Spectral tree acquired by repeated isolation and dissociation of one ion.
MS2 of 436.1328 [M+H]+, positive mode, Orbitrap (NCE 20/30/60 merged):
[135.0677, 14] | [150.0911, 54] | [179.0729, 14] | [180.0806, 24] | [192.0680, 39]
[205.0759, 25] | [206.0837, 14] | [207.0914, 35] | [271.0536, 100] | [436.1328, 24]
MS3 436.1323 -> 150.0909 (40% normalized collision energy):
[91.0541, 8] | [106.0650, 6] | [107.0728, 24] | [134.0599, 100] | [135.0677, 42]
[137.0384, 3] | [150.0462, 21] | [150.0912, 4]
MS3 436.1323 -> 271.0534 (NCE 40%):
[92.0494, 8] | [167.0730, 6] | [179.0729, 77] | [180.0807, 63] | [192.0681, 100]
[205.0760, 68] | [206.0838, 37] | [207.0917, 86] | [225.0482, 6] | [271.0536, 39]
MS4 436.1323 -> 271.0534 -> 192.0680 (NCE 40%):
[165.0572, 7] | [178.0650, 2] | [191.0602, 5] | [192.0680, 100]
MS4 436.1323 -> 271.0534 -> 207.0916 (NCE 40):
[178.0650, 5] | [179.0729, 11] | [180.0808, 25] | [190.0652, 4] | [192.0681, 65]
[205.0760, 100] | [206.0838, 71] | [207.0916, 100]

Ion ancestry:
C23H22N3O4S+ -(C14H10N2O3S)-> C9H12NO+
C23H22N3O4S+ -(C9H11NO2)-> C14H11N2O2S+ -(CH3O2S)-> C13H8N2+
C23H22N3O4S+ -(C9H11NO2)-> C14H11N2O2S+ -(O2S)-> C14H11N2+
- Anyone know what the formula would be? C23H21N3O4S
- Propose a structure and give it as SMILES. COc1ccc(C)cc1NC(=O)CN1N=C(c2ccccc2)c2ccccc2S1(=O)=O
